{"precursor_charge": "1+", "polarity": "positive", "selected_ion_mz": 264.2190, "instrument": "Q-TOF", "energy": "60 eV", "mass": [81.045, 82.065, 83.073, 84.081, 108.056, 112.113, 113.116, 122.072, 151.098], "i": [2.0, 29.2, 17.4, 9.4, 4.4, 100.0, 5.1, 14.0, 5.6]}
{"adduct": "[M+H]+", "neutral_mass": "263.2110", "formula": "C14H25N5", "rdbe": "5", "groups": "tertiary amine; aniline nitrogen; piperidine; pyrimidine", "smiles": "CN1CCC(CN(C)c2ccnc(N(C)C)n2)CC1"}
